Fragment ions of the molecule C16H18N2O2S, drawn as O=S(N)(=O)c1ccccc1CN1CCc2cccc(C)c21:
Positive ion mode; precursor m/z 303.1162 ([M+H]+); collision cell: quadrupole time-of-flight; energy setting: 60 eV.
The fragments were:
<productMz>132.0815 117.0578 118.0653 206.0972 105.0703 179.0859 91.0540</productMz>
<rel_int>100 25 16 7 6 3 2</rel_int>
<ann>"C9H10N+" "C8H7N+" "C8H8N+" "C15H12N+" "C8H9+" "C14H11+" "C7H7+"</ann>
CCS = 161.9
